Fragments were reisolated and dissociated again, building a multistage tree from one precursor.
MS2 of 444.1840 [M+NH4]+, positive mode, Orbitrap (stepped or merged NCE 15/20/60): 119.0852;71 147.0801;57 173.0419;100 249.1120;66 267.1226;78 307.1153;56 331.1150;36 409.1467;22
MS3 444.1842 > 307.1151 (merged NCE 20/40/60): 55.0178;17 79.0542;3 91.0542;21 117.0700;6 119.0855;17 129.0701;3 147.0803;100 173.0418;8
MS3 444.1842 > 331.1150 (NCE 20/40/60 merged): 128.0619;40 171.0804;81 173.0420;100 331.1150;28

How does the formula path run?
C24H30NO5S+ -(C4H11NO4)-> C20H19OS+
C24H30NO5S+ -(C2H11NO4)-> C22H19OS+
FORMULA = C24H26O5S
SMILES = Cc1ccc(C2OC(CO)C(O)C(O)C2O)cc1Cc1ccc(-c2ccccc2)s1
